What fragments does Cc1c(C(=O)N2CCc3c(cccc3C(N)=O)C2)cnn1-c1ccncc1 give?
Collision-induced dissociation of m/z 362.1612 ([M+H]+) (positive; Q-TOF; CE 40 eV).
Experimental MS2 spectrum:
strong (>30%): 186.067 188.083
medium (5-30%): 362.162 145.041 302.130 160.082 161.062 345.136 131.061 158.068 117.071
weak (<5%): 119.061
CCS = 195.2
